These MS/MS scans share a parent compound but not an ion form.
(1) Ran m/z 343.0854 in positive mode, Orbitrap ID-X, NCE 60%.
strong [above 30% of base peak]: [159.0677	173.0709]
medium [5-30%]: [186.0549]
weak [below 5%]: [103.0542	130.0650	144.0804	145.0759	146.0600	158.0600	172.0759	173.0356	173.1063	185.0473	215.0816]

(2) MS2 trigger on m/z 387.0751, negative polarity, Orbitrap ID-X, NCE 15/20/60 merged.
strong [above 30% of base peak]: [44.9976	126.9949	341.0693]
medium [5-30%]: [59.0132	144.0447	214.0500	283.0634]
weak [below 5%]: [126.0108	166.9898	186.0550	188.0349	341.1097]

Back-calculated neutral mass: 342.0781 from 343.0854 as [M+H]+, 342.0769 from 387.0751 as [M+HCOO]-.
1. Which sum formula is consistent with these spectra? C18H15ClN2O3
2. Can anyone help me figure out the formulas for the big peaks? from the [M+H]+ precursor, 215.0816 C12H11N2O2+; 186.0549 C11H8NO2+; 173.0709 C10H9N2O+; 158.0600 C10H8NO+
3. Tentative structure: c1cc(OCC(=O)NCc2cncc(-c3ccco3)c2)ccc1Cl
